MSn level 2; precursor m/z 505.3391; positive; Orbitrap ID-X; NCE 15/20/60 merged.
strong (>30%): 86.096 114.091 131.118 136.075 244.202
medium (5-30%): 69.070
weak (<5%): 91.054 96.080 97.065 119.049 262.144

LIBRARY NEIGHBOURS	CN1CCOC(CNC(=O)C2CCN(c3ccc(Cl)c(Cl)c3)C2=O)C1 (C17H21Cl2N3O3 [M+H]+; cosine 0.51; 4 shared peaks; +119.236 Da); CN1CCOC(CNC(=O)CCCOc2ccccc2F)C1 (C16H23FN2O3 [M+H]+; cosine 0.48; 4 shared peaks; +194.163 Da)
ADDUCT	[M+H]+
FORMULA	C27H44N4O5
FRAGMENTS	244.202 C12H26N3O2+, 136.075 C8H10NO+, 131.118 C6H15N2O+, 114.091 C6H12NO+, 86.096 C5H12N+
SMILES	CCCCCC(=O)NC(Cc1ccc(O)cc1)C(=O)NC(C(=O)NCCCCCC(N)=O)C(C)CC
NAME	dihexa
